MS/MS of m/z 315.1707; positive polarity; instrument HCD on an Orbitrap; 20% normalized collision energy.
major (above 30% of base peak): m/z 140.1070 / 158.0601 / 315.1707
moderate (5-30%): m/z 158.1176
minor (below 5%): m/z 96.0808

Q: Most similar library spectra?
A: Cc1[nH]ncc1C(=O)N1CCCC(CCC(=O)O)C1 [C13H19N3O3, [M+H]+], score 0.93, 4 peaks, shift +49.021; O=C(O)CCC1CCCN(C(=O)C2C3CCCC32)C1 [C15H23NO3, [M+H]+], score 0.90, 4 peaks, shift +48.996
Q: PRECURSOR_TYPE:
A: [M+H]+
Q: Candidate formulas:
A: C9H24FN6O3P (+0.9 ppm), C18H22N2O3 (+1.2 ppm), C13H25F3N2OS (-1.7 ppm); 19 CHNOPSFCl formulas within 5 ppm
Q: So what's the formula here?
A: C18H22N2O3
Q: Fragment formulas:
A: 158.1176 C8H16NO2+, 158.0601 C10H8NO+, 140.1070 C8H14NO+
Q: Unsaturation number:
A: 9
Q: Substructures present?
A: carboxylic acid, amide, benzene ring, indole, piperidine
Q: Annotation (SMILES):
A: Cc1[nH]c2ccccc2c1C(=O)N1CCCC(CCC(=O)O)C1
